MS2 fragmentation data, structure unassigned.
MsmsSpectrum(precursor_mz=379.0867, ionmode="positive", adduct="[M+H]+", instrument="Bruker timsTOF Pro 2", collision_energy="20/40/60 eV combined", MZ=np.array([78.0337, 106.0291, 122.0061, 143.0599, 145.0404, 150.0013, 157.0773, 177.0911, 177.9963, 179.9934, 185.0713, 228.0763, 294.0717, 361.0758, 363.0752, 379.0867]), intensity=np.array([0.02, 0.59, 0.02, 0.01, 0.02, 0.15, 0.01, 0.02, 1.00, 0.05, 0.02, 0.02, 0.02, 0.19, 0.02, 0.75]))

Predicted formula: C19H14N4O3S
What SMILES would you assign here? Cc1cc(=O)[nH]c(-c2cccc(NC(=O)c3csc(-c4ccco4)n3)c2)n1
